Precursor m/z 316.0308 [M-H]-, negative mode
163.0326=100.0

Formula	C15H12ClN3OS
Smiles	C(=O)(Nc1ccc(Cl)cc1)Nc1nc2c(C)cccc2s1
Instrument	Orbitrap ID-X
Collision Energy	20% (normalized)
